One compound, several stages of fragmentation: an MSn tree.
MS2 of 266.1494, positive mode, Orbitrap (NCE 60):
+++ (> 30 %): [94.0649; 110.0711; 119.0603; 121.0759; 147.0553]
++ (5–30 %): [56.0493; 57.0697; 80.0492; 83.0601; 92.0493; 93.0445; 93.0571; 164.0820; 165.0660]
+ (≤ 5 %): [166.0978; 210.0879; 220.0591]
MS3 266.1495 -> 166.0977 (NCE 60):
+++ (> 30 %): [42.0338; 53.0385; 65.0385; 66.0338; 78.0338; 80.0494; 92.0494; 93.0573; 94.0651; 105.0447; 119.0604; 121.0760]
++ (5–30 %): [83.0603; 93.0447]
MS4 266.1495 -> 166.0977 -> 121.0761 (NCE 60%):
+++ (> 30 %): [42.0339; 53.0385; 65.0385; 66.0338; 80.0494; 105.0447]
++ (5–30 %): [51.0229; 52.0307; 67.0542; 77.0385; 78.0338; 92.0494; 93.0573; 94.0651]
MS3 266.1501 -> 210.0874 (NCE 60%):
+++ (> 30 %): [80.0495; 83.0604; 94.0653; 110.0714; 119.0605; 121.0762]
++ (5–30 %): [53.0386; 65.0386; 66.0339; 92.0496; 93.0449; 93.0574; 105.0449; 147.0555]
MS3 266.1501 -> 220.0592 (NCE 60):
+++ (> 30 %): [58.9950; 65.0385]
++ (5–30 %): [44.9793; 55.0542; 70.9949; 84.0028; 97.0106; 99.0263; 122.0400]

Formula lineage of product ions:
C13H20N3O3+ -(C5H8O2)-> C8H12N3O+ -(CH3NO)-> C7H9N2+
C13H20N3O3+ -(C4H8)-> C9H12N3O3+
{"adduct": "[M+H]+", "formula": "C13H19N3O3", "smiles": "Cn1cc(C2C(C(=O)O)CC(=O)N2C(C)(C)C)cn1"}
